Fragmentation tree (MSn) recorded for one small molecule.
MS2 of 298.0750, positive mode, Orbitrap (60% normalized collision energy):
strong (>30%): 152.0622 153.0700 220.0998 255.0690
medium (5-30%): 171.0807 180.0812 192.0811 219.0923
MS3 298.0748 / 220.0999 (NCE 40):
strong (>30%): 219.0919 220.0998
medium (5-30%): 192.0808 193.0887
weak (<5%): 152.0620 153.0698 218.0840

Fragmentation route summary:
C16H13ClN3O+, minus CHClNO gives C15H12N2+
- In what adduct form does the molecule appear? [M+H]+
- what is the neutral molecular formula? C16H12ClN3O
- Compound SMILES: Nc1nc(=O)n(-c2cccc(-c3ccccc3)c2)cc1Cl
